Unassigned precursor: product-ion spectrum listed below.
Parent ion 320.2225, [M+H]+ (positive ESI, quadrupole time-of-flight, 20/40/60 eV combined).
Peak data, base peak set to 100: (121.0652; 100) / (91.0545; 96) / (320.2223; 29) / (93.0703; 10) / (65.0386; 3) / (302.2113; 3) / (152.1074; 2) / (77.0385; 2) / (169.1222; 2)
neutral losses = H2O (water) to 302.2113
formula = C19H29NO3
smiles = COc1ccccc1CN(C)C(=O)CC1CCOC(C(C)C)C1
